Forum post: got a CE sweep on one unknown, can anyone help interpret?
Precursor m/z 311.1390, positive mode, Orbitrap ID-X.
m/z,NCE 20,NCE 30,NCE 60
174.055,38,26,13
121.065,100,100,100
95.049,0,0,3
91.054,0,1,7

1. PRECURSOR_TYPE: [M+H]+
2. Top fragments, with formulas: 174.055 C10H8NO2+; 121.065 C8H9O+
3. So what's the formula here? C18H18N2O3
4. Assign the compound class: Organoheterocyclic compounds / Indoles and derivatives
5. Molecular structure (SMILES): COc1ccc(CNC(=O)c2ccc3c(c2)CC(=O)N3C)cc1
6. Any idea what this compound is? N-[(4-METHOXYPHENYL)METHYL]-1-METHYL-2-OXO-2,3-DIHYDRO-1H-INDOLE-5-CARBOXAMIDE
